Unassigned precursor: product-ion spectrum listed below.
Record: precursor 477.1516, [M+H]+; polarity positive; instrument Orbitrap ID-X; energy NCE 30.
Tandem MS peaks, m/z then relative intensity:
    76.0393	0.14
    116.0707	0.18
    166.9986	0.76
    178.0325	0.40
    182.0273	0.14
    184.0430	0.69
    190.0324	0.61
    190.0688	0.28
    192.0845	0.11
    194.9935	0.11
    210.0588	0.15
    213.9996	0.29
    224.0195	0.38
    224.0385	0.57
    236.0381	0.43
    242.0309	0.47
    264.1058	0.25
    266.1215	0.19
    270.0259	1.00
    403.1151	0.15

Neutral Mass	476.1440
Precursor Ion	C23H29N2O5S2+
Fragments	270.0259 C11H12NO3S2+, 224.0385 C10H10NO3S+, 190.0324 C10H8NOS+, 184.0430 C8H10NO2S+, 166.9986 C8H7S2+
Formula	C23H28N2O5S2
Class	Carboxylic acids and derivatives / Amino acids, peptides, and analogues
Groups	carboxylic acid, ester, lactam, secondary amine, thioether, benzene ring, thiophene
Smiles	CCOC(=O)C(CCc1ccccc1)NC1CSC(c2cccs2)CN(CC(=O)O)C1=O
Name	Temocapril
